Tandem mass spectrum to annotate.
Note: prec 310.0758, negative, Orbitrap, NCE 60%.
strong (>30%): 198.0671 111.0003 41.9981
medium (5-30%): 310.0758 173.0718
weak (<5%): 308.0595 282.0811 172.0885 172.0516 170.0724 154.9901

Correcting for [M-H]-, the parent compound comes out at 310.0758 + 1.0073 = 311.0831 Da.
27 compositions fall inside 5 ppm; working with C17H14ClN3O (+1.7 ppm; RDBE 12).
Main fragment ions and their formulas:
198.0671 C11H8N3O-, loss of C6H5Cl
111.0003 C6H4Cl-, loss of C11H9N3O
41.9981 CNO-, loss of C16H13ClN2; cyanate
Cleavage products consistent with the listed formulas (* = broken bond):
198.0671 *C(=O)Nc1ccc2nc(C)c(C)nc2c1
111.0003 *c1ccc(Cl)cc1
Formula C17H14ClN3O - structure Cc1nc2ccc(NC(=O)c3ccc(Cl)cc3)cc2nc1C.
